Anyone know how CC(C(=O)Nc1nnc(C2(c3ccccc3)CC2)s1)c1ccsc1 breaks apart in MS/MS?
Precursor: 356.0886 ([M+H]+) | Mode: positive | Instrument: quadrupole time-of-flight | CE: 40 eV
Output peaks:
111.0266 (57, C6H7S+), 117.0702 (24, C9H9+), 143.0734 (20), 176.0537 (19), 189.0364 (37), 215.0155 (23, C10H5N3OS+), 218.0755 (100, C11H12N3S+), 244.0546 (73, C12H10N3OS+)
CCS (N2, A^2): 186.0
